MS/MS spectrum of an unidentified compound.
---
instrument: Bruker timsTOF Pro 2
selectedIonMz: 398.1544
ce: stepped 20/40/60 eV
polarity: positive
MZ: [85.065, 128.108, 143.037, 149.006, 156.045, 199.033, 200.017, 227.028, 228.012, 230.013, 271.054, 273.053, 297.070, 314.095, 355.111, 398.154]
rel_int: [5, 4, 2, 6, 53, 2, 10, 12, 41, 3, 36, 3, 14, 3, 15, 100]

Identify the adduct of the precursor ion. [M+H]+
Neutral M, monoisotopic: 397.1460
What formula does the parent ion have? C21H24N3O3S+
Formula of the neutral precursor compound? C21H23N3O3S
Report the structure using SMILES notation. O=C(c1csc(-c2cc3ccccc3o2)n1)N1CCN(CC2CCCO2)CC1
Name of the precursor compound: 1-[2-(1-benzofuran-2-yl)-1,3-thiazole-4-carbonyl]-4-[(oxolan-2-yl)methyl]piperazine
